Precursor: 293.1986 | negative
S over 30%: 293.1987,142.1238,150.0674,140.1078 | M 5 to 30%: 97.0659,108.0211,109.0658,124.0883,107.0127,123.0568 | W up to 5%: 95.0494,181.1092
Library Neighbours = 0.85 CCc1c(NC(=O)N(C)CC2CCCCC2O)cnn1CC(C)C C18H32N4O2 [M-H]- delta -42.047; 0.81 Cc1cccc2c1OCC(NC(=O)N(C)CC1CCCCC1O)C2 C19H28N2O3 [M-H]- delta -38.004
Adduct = [M-H]-
Candidate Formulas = C15H26N4O2 (+1.0 ppm), C10H27ClN8 (+3.9 ppm), C14H31ClN2O2 (-5.2 ppm), C14H30O6 (+5.6 ppm); 9 CHNOPSFCl formulas within 10 ppm
Formula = C15H26N4O2
Smiles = CCCn1cc(NC(=O)N(C)CC2CCCCC2O)cn1
Instrument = Bruker timsTOF Pro 2
Collision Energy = 20/40/60 eV combined
Ccs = 179.7
